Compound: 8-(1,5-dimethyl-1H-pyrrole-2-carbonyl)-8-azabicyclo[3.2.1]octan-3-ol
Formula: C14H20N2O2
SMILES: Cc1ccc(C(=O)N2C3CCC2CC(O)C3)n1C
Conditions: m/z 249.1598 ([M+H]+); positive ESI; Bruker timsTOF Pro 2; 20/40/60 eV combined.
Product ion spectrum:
peaks = [(77.039,23,"C6H5+"),(91.055,27,"C7H7+"),(93.070,50,"C7H9+"),(94.066,6,"C6H8N+"),(122.061,86,"C7H8NO+"),(136.077,11,"C8H10NO+"),(154.087,33,"C8H12NO2+"),(249.160,100,"C14H21N2O2+")]
